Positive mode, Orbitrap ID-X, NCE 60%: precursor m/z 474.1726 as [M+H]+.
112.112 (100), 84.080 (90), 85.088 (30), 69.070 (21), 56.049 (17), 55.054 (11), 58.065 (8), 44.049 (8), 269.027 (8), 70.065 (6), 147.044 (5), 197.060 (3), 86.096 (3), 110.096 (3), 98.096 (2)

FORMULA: C28H27NO4S
PRECURSOR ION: C28H28NO4S+
FRAGMENTS: 112.112 C7H14N+; 85.088 C5H11N+; 84.080 C5H10N+
SMILES: O=C(c1ccc(OCCN2CCCCC2)cc1)c1c(-c2ccc(O)cc2)sc2cc(O)ccc12
NAME: raloxifene
